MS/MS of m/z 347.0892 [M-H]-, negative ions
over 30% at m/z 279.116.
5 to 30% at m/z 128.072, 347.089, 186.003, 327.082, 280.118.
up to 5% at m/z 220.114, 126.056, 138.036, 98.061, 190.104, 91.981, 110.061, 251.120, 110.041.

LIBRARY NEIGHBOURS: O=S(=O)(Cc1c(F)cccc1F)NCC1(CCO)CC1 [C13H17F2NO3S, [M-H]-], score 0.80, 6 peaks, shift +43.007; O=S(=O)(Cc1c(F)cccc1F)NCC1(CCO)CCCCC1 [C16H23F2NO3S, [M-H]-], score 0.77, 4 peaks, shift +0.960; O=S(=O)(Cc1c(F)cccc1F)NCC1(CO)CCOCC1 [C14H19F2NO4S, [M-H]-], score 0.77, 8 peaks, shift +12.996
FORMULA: C14H18F2N2O4S
FRAGMENTS: 327.082 C14H16FN2O4S-, 186.003 C7H5FNO2S-, 128.072 C6H10NO2-
RDBE: 6
GROUPS: amide; sulfonamide; benzene ring; aryl fluoride
SMILES: NC(=O)C1(CNS(=O)(=O)Cc2c(F)cccc2F)CCOCC1
INSTRUMENT: Bruker timsTOF Pro 2
COLLISION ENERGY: 20/40/60 eV combined
CCS: 173.4
